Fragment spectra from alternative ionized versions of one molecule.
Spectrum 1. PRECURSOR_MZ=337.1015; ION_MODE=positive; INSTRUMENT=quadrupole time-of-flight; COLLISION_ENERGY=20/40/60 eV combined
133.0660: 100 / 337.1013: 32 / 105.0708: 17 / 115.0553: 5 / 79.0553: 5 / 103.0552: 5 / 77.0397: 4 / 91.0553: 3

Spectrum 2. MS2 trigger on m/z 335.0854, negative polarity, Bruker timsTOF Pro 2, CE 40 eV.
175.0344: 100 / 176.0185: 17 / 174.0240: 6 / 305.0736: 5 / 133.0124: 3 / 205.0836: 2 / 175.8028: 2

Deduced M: 336.0942 from 337.1015 as [M+H]+; 336.0927 from 335.0854 as [M-H]-.
Neutral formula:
C19H16N2O2S
Exercise: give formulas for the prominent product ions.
from the [M+H]+ precursor, 133.0660 C9H9O+, 115.0553 C9H7+, 105.0708 C8H9+, 103.0552 C8H7+, 79.0553 C6H7+
What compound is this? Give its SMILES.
O=C(Nc1nc(-c2ccccc2)cs1)C1OCCc2ccccc21
